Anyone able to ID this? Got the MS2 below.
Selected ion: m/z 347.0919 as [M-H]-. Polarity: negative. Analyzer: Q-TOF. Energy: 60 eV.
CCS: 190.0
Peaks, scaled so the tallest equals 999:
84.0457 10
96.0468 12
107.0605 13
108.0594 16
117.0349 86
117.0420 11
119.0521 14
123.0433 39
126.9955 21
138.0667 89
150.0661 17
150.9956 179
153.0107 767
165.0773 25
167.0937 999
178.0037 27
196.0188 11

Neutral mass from [M-H]-: 347.0919 + 1.0073 = 348.0992 Da.
Elemental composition C16H17ClN4O3 (+0.7 ppm, RDBE 10), picked from 107 formulas within 10 ppm.
Major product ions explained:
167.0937 C7H11N4O-, loss of C9H5ClO2
153.0107 C8H6ClO-, loss of C8H10N4O2
150.9956 C8H4ClO-, loss of C8H12N4O2
138.0667 C6H8N3O-, loss of C10H8ClNO2
117.0349 C8H5O-, loss of C8H11ClN4O2
Putative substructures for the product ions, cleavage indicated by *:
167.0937 *N1CCC(c2nc(=O)[nH][nH]2)CC1
153.0107 *C1Cc2cc(Cl)ccc2O1
150.9956 *C1Cc2cc(Cl)ccc2O1
117.0349 *c1ccc2c(c1)CC(*)O2
Assigned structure O=C(C1Cc2cc(Cl)ccc2O1)N1CCC(c2nc(=O)[nH][nH]2)CC1; molecular formula C16H17ClN4O3.
